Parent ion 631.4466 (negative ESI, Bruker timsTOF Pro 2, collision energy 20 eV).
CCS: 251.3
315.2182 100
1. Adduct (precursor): [2M-H]-
2. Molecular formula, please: C18H28N4O
